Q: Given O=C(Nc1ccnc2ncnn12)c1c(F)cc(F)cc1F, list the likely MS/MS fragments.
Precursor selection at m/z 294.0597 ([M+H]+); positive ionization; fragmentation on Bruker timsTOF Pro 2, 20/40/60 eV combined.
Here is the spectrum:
m/z|intensité
81.014|10
95.036|5
131.011|29
137.046|18
159.006|100
294.060|44
CCS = 158.4
